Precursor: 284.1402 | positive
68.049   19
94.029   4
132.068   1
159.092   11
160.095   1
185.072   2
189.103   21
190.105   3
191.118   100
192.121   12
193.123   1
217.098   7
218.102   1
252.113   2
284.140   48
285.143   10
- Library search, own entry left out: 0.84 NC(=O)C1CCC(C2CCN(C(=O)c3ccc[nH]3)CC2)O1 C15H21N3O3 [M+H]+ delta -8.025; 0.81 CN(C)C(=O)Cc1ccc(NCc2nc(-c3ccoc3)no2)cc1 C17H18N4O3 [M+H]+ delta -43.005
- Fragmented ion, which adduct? [M+H]+
- neutral_monoisotopic_mass: 283.1321
- Possible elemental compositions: C9H17N9S (+0.6 ppm), C16H17N3O2 (+3.0 ppm), C8H21N5O4S (+5.3 ppm), C9H14FN9O (+8.4 ppm); 20 CHNOPSFCl formulas within 10 ppm
- Molecular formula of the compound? C16H17N3O2
- Parent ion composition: C16H18N3O2+
- SMILES: c1(NC(=O)c2ccc[nH]2)ccc2c(ccn2CCOC)c1
- Identify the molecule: N-[1-(2-methoxyethyl)-1H-indol-5-yl]-1H-pyrrole-2-carboxamide
- MS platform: Bruker timsTOF Pro 2
- Which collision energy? 20 eV
- CCS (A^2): 170.5
